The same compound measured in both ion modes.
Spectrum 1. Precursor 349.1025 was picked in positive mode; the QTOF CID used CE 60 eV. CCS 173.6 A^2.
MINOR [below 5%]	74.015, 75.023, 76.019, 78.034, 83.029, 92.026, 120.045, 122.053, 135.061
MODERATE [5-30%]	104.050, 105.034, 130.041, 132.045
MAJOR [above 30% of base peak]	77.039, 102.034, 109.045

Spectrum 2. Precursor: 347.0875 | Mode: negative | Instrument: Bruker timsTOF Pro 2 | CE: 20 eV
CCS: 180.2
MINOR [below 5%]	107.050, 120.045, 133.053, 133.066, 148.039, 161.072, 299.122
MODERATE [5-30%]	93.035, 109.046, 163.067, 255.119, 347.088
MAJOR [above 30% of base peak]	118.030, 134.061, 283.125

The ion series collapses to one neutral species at 348.0952 from 349.1025 as [M+H]+, 348.0948 from 347.0875 as [M-H]-.
1. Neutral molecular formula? C17H17FN2O3S
2. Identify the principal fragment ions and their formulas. from the [M-H]- precursor, 134.061 C8H8NO-; 133.053 C8H7NO-; 118.030 C7H4NO-; 109.046 C7H6F-
3. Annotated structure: O=S(=O)(Cc1noc2ccccc12)NCCCc1cccc(F)c1
4. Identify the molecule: 1-(1,2-benzoxazol-3-yl)-N-[3-(3-fluorophenyl)propyl]methanesulfonamide
